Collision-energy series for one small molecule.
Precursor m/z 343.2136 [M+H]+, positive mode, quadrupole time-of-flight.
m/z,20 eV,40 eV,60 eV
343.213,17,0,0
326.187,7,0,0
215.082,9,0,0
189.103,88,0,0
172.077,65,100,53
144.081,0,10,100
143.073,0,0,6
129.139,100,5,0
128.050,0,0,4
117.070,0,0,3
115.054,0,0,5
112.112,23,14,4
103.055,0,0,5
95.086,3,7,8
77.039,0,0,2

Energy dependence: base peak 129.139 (C7H17N2+) at low CE -> 144.081 (C10H10N+) at high CE.
Q: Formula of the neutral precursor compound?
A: C19H26N4O2
Q: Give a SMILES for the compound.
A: Cn1c(=O)c(CNC(=O)NC(CN)C2CCCC2)cc2ccccc21
